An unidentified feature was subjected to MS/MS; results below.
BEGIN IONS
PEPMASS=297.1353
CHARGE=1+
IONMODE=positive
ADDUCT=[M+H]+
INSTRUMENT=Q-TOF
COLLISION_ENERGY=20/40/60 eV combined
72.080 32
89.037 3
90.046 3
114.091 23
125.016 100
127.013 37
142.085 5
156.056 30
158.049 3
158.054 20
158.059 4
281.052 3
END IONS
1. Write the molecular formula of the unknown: C15H21ClN2O2
2. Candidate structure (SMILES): CC(=O)NC(C(=O)N(C)Cc1cccc(Cl)c1)C(C)C
3. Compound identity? N-[(3-chlorophenyl)methyl]-2-acetamido-N,3-dimethylbutanamide
